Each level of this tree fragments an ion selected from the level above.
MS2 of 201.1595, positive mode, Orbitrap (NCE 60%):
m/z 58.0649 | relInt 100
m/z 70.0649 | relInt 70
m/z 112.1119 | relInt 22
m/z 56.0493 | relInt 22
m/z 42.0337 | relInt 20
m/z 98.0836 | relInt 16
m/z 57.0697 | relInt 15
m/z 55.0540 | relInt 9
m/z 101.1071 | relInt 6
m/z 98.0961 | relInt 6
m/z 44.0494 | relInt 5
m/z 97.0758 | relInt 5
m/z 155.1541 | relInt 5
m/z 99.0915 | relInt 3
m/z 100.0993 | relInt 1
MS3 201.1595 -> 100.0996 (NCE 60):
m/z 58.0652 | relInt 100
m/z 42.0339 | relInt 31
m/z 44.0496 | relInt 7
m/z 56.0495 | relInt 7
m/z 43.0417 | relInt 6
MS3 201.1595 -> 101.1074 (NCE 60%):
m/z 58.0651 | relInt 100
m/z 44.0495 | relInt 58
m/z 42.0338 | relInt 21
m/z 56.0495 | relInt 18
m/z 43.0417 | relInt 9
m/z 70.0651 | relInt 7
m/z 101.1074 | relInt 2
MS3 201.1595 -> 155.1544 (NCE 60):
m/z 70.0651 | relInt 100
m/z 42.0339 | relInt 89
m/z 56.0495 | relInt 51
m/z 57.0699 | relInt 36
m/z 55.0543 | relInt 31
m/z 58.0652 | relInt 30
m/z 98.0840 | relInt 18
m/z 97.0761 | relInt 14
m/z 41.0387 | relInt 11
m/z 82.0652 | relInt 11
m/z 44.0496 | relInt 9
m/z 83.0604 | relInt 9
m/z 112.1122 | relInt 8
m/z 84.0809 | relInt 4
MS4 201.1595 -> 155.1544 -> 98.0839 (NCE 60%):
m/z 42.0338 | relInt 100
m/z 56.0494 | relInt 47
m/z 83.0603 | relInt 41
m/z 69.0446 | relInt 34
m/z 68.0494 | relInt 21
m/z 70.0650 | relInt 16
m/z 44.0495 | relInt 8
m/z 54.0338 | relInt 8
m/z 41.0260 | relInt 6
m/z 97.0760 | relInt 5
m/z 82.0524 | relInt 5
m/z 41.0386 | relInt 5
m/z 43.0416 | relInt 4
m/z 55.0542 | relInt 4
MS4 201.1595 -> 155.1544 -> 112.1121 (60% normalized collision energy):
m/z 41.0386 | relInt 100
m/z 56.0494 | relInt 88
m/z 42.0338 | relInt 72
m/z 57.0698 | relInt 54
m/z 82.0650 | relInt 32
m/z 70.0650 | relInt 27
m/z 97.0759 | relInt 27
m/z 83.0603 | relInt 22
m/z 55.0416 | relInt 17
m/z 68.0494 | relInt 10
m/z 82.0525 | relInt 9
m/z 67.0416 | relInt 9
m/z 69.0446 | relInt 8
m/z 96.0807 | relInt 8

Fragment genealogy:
C10H21N2O2+ -(C5H9O2)-> C5H12N2+
C10H21N2O2+ -(C5H8O2)-> C5H13N2+
C10H21N2O2+ -(CH2O2)-> C9H19N2+ -(C4H9)-> C5H10N2+
C10H21N2O2+ -(CH2O2)-> C9H19N2+ -(C2H5N)-> C7H14N+
Adduct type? [M+H]+
State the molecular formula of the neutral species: C10H20N2O2
Structure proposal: CC(C)C(C(=O)O)N1CCN(C)CC1
Title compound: 3-methyl-2-(4-methylpiperazin-1-yl)butanoic acid
